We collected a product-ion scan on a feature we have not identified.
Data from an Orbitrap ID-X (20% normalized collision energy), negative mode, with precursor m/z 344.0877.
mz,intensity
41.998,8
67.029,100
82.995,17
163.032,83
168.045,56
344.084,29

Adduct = [M-H]-
Formula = C17H16FN3O2S
Smiles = COc1ccc(C(=O)NCC(c2cccs2)n2cccn2)cc1F
